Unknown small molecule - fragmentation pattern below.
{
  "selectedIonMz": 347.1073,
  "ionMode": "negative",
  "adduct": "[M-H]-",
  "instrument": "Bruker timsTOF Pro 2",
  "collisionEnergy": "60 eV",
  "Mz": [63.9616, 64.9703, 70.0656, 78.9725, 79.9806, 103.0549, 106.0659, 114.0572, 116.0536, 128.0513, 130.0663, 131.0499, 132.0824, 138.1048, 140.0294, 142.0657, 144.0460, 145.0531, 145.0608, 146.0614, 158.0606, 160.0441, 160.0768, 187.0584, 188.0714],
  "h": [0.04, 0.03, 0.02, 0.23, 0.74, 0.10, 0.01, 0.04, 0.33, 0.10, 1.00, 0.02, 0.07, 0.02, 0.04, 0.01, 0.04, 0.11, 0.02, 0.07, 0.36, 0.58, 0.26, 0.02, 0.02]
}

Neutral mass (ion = [M-H]-): 347.1073 + 1.0073 = 348.1146 Da.
Mass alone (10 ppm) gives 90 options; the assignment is C17H20N2O4S, error +0.6 ppm, RDBE 9.
Diagnostic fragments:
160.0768 C10H10NO-, loss of C7H9NO3S
160.0441 C6H10NO2S-, loss of C11H9NO2
158.0606 C10H8NO-, loss of C7H11NO3S
145.0531 C9H7NO-, loss of C8H12NO3S
130.0663 C9H8N-, loss of C8H11NO4S
128.0513 C9H6N-, loss of C8H13NO4S
116.0536 C5H10NS-, loss of C12H9NO4
Our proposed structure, CN1C(=O)CC(C(=O)NC2(C(=O)O)CCSCC2)c2ccccc21, matches the formula C17H20N2O4S.
Isomers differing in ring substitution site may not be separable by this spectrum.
